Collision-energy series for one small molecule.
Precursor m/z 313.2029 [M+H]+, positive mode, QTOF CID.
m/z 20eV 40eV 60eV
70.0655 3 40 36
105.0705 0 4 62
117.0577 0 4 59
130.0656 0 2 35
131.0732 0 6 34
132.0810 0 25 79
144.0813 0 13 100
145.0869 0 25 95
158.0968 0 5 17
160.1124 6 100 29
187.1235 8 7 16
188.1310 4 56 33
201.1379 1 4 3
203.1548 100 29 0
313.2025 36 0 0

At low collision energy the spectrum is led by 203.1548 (C13H19N2+); at high energy, 144.0813 (C10H10N+) takes over.
1. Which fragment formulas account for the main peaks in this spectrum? 203.1548 C13H19N2+; 188.1310 C12H16N2+; 187.1235 C12H15N2+; 160.1124 C11H14N+; 158.0968 C11H12N+; 144.0813 C10H10N+; 132.0810 C9H10N+; 131.0732 C9H9N+
2. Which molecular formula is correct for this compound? C18H24N4O
3. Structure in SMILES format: Cc1cccc(N2CCN(Cc3noc(C4CC4)n3)CC2)c1C
